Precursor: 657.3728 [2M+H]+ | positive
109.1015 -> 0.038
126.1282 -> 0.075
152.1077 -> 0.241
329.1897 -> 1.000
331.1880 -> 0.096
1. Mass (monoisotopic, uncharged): 328.1821
2. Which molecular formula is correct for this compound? C16H28N2O3S
3. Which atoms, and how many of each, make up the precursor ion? C32H57N4O6S2+
4. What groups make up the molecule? sulfone; urea; pyrrolidine
5. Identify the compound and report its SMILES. CS(=O)(=O)C1CCCC(NC(=O)N2CC3CCCCC3C2)C1
6. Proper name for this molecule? N-(3-methanesulfonylcyclohexyl)-octahydro-1H-isoindole-2-carboxamide
7. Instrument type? Bruker timsTOF Pro 2
8. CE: 20/40/60 eV combined
9. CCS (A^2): 253.2
